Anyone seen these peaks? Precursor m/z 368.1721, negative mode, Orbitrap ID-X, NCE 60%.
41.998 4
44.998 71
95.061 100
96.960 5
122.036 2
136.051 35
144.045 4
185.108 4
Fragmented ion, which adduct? [M+HCOO]-
Which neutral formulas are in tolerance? C14H26FNO6 (-1.6 ppm), C10H22F5N5O (-1.7 ppm), C13H21F4N5 (+1.8 ppm), C18H21N5O (-2.2 ppm), C12H26ClN5O3 (+4.6 ppm); 11 CHNOPSFCl formulas within 5 ppm
Which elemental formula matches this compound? C18H21N5O
Which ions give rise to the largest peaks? 185.108 C12H13N2-, 136.051 C6H6N3O-, 95.061 C5H7N2-, 41.998 CNO-
Q: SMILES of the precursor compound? [nH]1nc(C)c(NC(=O)c2cccc(Cn3nc(C)cc3C)c2)c1C
